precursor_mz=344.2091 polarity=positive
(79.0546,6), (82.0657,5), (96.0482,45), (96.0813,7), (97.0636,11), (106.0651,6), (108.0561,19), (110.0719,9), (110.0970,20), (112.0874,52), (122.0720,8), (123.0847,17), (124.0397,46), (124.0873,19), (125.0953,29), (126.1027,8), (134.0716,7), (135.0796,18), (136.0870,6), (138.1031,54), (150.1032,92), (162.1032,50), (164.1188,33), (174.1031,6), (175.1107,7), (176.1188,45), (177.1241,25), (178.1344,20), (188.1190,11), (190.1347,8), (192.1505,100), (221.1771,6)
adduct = [M+H]+
neutral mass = 343.2008
candidate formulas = C18H25N5O2 (+2.9 ppm), C14H30FNO7 (+3.5 ppm), C14H31ClFN3O3 (-5.8 ppm); 27 CHNOPSFCl formulas within 10 ppm
formula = C18H25N5O2
fragments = 192.1505 C11H18N3+, 150.1032 C8H12N3+, 138.1031 C7H12N3+
groups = amide; pyrrolidine
smiles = Cc1cc(CC(=O)N2CC(c3nc(C(C)C)n[nH]3)C(C3CC3)C2)no1
instrument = Bruker timsTOF Pro 2
collision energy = 60 eV
ccs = 179.9
